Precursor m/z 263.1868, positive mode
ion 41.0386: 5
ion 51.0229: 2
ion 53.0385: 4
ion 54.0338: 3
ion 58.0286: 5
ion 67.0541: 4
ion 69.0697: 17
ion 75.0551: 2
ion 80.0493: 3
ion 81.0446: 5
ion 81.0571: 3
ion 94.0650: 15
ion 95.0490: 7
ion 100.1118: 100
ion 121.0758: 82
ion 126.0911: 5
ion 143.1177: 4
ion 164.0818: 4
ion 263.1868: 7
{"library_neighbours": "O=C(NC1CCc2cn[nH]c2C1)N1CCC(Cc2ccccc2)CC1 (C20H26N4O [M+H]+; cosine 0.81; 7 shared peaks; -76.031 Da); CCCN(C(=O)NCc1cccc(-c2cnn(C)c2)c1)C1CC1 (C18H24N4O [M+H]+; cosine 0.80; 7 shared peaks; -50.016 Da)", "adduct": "[M+H]+", "formula": "C14H22N4O", "fragments": "126.0911 C7H12NO+, 121.0758 C7H9N2+, 100.1118 C6H14N+, 95.0490 C6H7O+, 94.0650 C6H8N+, 81.0446 C4H5N2+, 69.0697 C5H9+, 58.0286 C2H4NO+", "groups": "urea, pyrazole", "smiles": "[nH]1ncc2c1CC(NC(=O)N(C)C1CCCC1)CC2", "instrument": "Orbitrap ID-X, MSn scans merged into one pseudo-MS2", "collision_energy": "stepped or merged NCE 20/30/40/60"}
